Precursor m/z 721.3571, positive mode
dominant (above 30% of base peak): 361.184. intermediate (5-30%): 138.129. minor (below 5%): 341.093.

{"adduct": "[2M+H]+", "formula": "C19H22F2N4O", "name": "N-(decahydroisoquinolin-6-yl)-1-(2,4-difluorophenyl)-1H-pyrazole-3-carboxamide", "smiles": "O=C(NC1CCC2CNCCC2C1)c1ccn(-c2ccc(F)cc2F)n1", "instrument": "Bruker timsTOF Pro 2", "collision_energy": "40 eV", "ccs": "275.2"}
